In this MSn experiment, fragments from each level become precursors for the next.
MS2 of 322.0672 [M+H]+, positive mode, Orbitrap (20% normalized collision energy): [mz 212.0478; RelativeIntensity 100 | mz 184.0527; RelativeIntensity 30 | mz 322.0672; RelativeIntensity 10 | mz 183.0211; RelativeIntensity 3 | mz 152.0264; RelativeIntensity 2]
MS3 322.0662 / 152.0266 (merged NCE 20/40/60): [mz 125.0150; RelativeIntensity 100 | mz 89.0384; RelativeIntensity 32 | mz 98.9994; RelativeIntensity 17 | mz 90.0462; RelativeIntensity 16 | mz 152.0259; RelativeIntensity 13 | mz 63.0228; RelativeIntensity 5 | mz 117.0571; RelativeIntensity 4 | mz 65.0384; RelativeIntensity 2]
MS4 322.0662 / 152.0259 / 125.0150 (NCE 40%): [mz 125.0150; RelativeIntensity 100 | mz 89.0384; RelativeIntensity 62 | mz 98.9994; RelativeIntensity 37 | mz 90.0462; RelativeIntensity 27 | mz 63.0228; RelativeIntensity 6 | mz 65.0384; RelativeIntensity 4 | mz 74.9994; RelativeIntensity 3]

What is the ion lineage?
C16H17ClNO2S+, minus C8H10O2S gives C8H7ClN+, minus CHN gives C7H6Cl+
Question: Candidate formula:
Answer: C16H16ClNO2S
Question: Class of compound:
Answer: Carboxylic acids and derivatives / Amino acids, peptides, and analogues
Question: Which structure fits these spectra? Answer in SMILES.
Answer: C(=O)(OC)C(c1ccccc1Cl)N1CCc2sccc2C1
Question: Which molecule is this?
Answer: clopidogrel
